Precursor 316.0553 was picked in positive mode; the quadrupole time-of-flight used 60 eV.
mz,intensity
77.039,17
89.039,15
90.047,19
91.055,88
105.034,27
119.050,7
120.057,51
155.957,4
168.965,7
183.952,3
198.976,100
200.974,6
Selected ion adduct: [M+H]+. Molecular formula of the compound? C13H18BrNO3. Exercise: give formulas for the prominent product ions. 198.976 C8H8BrO+; 120.057 C8H8O+; 105.034 C7H5O+; 91.055 C7H7+; 90.047 C7H6+. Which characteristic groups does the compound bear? alcohol; methoxy; tertiary amine; benzene ring; pyrrolidine; aryl bromide. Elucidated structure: COc1ccc(CN2CC(O)CC2CO)c(Br)c1.
